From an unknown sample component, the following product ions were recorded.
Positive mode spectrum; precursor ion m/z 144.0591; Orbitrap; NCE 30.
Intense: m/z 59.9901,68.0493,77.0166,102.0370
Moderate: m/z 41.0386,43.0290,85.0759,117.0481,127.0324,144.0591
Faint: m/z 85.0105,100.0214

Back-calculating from [M+H]+, 144.0591 - 1.0073 yields a neutral mass of 143.0518 Da.
Within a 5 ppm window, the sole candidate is C5H9N3S (error +0.7 ppm, RDBE 3).
Key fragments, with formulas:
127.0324 C5H7N2S+, loss of ammonia (H3N)
117.0481 C4H9N2S+, loss of hydrogen cyanide (CHN)
102.0370 C4H8NS+, loss of CH2N2
77.0166 CH5N2S+, loss of C4H5N
68.0493 C4H6N+, loss of CH4N2S
59.9901 CH2NS+, loss of C4H8N2
43.0290 CH3N2+, loss of C4H7NS
For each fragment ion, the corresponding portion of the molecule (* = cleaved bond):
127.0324 *C(=N)SCCCC#N
117.0481 *CCCSC(=N)N
102.0370 *SCCCC#N
77.0166 *SC(=N)N
How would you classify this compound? Organosulfur compounds / Isothioureas
The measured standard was Kevetrin (C5H9N3S), SMILES N#CCCCSC(=N)N.
